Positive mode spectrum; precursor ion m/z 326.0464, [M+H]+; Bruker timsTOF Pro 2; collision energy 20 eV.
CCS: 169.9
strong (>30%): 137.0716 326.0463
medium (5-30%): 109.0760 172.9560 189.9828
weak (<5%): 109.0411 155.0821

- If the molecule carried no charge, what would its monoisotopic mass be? 325.0385
- State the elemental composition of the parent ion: C14H14Cl2N3O2+
- Formula: C14H13Cl2N3O2
- What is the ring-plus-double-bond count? 9
- Detected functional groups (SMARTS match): amide, benzene ring, imidazole, aryl chloride
- SMILES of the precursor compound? O=C(NC1(c2ncc[nH]2)CCOC1)c1cccc(Cl)c1Cl
